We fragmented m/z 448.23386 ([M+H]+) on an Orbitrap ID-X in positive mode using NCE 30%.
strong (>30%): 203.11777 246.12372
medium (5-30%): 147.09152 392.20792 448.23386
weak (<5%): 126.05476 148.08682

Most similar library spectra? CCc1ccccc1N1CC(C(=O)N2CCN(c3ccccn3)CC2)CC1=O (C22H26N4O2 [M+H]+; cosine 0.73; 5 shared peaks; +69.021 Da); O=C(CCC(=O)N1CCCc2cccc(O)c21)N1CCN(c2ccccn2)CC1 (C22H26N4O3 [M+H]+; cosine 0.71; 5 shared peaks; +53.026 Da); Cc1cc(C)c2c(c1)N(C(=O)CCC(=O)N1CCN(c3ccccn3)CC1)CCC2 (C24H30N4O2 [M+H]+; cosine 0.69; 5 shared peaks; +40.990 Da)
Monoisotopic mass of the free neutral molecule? 447.2270
Composition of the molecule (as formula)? C25H29N5O3
Can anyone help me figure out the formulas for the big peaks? 392.20792 C22H26N5O2+; 246.12372 C13H16N3O2+; 203.11777 C12H15N2O+; 147.09152 C9H11N2+
SMILES: CCC(=O)N1CCc2cc(N3CC(C(=O)N4CCN(c5ccccn5)CC4)CC3=O)ccc21
What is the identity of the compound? 1-(1-PROPANOYL-2,3-DIHYDRO-1H-INDOL-5-YL)-4-[4-(PYRIDIN-2-YL)PIPERAZINE-1-CARBONYL]PYRROLIDIN-2-ONE
